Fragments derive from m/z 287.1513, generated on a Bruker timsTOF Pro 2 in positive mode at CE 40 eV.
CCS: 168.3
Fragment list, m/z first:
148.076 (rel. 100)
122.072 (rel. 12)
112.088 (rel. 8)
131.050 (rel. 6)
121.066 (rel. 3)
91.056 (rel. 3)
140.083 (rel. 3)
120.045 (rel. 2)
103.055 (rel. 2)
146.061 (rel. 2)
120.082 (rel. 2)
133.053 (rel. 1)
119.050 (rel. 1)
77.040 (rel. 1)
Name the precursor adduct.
[M+H]+
Report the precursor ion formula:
C15H19N4O2+
Main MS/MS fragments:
148.076 C9H10NO+, 122.072 C6H8N3+, 112.088 C5H10N3+
Suggest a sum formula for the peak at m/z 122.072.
C6H8N3+
What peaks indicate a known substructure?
91.056 = benzyl/tropylium
Formula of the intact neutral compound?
C15H18N4O2
Structure, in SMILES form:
Cc1cc(NC(=O)C2NCCOc3ccccc32)nn1C
Name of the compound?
N-(1,5-dimethyl-1H-pyrazol-3-yl)-2,3,4,5-tetrahydro-1,4-benzoxazepine-5-carboxamide
